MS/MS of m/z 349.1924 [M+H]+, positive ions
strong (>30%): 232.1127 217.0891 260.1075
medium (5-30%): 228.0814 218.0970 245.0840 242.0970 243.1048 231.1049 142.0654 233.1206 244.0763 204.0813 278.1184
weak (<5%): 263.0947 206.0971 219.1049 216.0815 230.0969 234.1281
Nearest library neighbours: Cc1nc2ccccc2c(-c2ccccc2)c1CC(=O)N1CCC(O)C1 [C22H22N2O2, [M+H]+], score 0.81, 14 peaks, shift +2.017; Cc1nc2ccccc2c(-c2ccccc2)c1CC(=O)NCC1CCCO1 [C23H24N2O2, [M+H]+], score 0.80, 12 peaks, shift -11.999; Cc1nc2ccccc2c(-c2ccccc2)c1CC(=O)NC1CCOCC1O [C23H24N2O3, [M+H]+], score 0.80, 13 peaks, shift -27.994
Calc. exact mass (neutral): 348.1838
Elemental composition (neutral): C22H24N2O2
Superclass/class: Benzenoids > Benzene and substituted derivatives > Styrenes
Output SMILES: Cc1ccc(C(=CCN2CCCC2)c2cccc(C=CC(=O)O)n2)cc1
Which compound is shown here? Acrivastine
Instrument: Orbitrap ID-X
Which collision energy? NCE 60
